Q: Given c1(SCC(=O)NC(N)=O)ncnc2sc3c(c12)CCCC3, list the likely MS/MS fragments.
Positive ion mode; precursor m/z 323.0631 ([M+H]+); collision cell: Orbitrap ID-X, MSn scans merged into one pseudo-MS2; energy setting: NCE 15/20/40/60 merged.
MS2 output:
mz = 306.0365 y = 0.16;
mz = 263.0306 y = 1.00;
mz = 235.0357 y = 0.65;
mz = 220.0123 y = 0.04;
mz = 219.0045 y = 0.16;
mz = 187.0323 y = 0.16;
mz = 174.0371 y = 0.03;
mz = 162.0370 y = 0.03;
mz = 160.0214 y = 0.13;
mz = 147.0261 y = 0.03;
mz = 116.0493 y = 0.03
